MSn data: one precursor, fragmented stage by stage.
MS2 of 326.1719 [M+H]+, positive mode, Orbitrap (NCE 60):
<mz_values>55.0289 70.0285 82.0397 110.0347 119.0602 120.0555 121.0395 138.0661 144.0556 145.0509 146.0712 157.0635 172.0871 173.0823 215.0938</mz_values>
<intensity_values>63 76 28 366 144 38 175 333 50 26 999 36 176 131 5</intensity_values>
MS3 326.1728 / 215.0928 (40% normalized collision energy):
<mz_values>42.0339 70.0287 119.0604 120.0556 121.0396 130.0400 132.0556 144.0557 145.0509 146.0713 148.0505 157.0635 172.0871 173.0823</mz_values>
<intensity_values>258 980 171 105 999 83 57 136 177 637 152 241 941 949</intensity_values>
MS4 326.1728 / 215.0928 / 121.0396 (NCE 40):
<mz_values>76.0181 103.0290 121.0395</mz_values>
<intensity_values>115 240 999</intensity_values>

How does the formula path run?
C16H20N7O+, minus C5H9N3 gives C11H11N4O+, minus C5H6N2 gives C6H5N2O+
formula	C16H19N7O
smiles	CCn1cc(NC(=O)N2CCN(c3ccc(C#N)cn3)CC2)cn1
